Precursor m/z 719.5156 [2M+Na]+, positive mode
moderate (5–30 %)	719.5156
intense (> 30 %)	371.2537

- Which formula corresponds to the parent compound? C18H32N6O
- Note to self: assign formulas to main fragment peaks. 371.2537 C18H32N6NaO+
- Instrument: Bruker timsTOF Pro 2
- Which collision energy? 20 eV
- Collision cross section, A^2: 281.0
